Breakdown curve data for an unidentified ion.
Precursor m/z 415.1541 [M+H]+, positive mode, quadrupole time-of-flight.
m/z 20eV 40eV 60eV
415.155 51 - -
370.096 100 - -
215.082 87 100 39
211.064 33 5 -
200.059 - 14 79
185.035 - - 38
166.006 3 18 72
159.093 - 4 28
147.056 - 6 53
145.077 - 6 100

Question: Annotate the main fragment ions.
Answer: 370.096 C19H17ClN3O3+, 215.082 C12H11N2O2+, 211.064 C10H12ClN2O+, 185.035 C10H5N2O2+, 166.006 C8H5ClNO+, 159.093 C10H11N2+
Question: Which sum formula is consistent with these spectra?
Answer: C21H23ClN4O3
Question: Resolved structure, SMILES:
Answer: CCNC(=O)c1ccc(Cl)cc1NCC(=O)N1c2ccccc2NC(=O)CC1C
